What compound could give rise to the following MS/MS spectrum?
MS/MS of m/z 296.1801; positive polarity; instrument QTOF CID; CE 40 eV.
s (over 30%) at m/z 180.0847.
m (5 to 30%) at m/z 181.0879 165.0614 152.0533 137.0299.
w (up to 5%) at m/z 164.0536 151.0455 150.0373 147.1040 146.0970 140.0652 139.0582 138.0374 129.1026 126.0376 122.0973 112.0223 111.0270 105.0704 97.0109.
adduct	[M+H]+
formula	C15H25N3OS
smiles	C(=O)(CN(C)Cc1nc2c(s1)CC(C)(C)CC2)N(C)C
